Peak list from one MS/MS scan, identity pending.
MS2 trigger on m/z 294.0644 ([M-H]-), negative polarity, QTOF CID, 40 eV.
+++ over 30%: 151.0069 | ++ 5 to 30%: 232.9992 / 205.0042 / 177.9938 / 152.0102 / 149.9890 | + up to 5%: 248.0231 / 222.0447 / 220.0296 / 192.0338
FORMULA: C13H14ClN3O3
SMILES: CCOC(=O)CN(C)C(=O)c1n[nH]c2ccc(Cl)cc12
